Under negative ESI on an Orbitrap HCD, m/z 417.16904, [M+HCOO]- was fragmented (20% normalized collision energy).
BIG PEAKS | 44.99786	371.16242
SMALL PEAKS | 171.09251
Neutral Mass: 372.1699
Candidate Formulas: C10H23ClF2N10O (-1.2 ppm), C15H30FO7P (-1.3 ppm), C21H20N6O (+2.6 ppm), C17H25F5O3 (-4.2 ppm); 43 CHNOPSFCl formulas within 5 ppm
Formula: C21H20N6O
Fragments: 371.16242 C21H19N6O-
Neutral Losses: CH2O2 (formic acid from the adduct) to 371.16242
Smiles: Cc1c(C(=O)NCc2ccc(-n3ccnc3)nc2)cnn1Cc1ccccc1
